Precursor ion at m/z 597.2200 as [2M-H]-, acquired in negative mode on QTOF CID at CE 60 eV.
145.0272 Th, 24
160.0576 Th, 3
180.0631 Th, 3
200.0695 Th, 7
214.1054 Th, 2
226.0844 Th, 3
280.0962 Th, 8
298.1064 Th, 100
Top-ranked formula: C15H16F3NO2. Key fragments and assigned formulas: 298.1064 C15H15F3NO2-; 200.0695 C10H9F3N-; 180.0631 C10H8F2N-; 145.0272 C7H4F3-. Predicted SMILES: O=C(O)C1CC2CCC1N2Cc1cccc(C(F)(F)F)c1.
